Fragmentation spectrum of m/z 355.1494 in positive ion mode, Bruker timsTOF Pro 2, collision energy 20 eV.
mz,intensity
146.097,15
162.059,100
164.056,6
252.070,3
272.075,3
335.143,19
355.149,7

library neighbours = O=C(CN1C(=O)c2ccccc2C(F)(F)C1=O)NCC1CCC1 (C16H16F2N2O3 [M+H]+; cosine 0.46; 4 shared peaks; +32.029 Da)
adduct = [M+H]+
neutral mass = 354.1413
candidate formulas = C17H20F6O (+0.8 ppm), C11H22F4N2O6 (+2.0 ppm), C17H23FN2O3S (+2.2 ppm), C20H22N2O2S (+5.4 ppm); 77 CHNOPSFCl formulas within 10 ppm
formula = C17H23FN2O3S
fragments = 335.143 C17H23N2O3S+, 162.059 C6H12NO2S+, 146.097 C10H12N+
smiles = CS(=O)(=O)N1CCCCC1C(=O)N1CCC(F)(c2ccccc2)C1
